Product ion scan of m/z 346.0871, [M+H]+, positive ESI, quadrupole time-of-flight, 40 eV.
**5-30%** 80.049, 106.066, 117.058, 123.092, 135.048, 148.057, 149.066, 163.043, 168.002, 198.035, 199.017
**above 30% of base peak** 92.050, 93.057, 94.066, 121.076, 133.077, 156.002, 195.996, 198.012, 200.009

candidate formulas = C16H13ClFN5O (+1.6 ppm), C11H18F2NO7P (+2.7 ppm), C8H16F5N3O4S (+4.8 ppm); 90 CHNOPSFCl formulas within 10 ppm
formula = C16H13ClFN5O
precursor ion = C16H14ClFN5O+
name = 1-(3-chloro-2-fluorophenyl)-N-methyl-N-[(pyridin-2-yl)methyl]-1H-1,2,3-triazole-4-carboxamide
smiles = CN(Cc1ccccn1)C(=O)c1cn(-c2cccc(Cl)c2F)nn1
